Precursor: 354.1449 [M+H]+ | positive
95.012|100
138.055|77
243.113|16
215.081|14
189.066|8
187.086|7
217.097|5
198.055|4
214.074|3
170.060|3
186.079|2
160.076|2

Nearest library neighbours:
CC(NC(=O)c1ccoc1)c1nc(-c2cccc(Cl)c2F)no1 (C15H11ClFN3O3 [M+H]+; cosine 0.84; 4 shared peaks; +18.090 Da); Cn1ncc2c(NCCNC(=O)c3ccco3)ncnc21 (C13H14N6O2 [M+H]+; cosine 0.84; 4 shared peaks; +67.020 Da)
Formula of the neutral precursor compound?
C19H19N3O4
Looking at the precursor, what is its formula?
C19H20N3O4+
Can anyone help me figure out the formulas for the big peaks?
243.113 C14H15N2O2+; 217.097 C12H13N2O2+; 215.081 C12H11N2O2+; 198.055 C12H8NO2+; 189.066 C10H9N2O2+; 187.086 C11H11N2O+; 138.055 C7H8NO2+; 95.012 C5H3O2+
Structure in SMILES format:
n1c(-c2ccc(OCC)cc2)ccc(=O)n1CCNC(=O)c1ccco1
Instrument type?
Orbitrap ID-X
Which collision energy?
NCE 60%
